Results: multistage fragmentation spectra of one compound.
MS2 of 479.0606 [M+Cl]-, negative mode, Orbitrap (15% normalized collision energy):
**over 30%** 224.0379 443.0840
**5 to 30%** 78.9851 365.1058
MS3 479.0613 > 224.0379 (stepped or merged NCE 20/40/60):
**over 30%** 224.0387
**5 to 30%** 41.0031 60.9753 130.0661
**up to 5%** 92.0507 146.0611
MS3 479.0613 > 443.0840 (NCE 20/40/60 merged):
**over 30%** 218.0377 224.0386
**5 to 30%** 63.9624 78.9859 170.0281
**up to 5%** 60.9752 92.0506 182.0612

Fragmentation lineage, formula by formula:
C22H21Cl2N2O4S- -(C12H11Cl2NO)-> C10H10NO3S-
C22H21Cl2N2O4S- -(ClH)-> C22H20ClN2O4S-
FORMULA: C22H21ClN2O4S
SMILES: c1(NC(=O)C(C)N(c2ccccc2)S(C)(=O)=O)cc(Cl)ccc1Oc1ccccc1
